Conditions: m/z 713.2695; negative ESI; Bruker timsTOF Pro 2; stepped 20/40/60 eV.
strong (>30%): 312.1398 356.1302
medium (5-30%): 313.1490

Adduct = [2M-H]-
Formula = C20H20FNO4
Precursor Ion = C40H39F2N2O8-
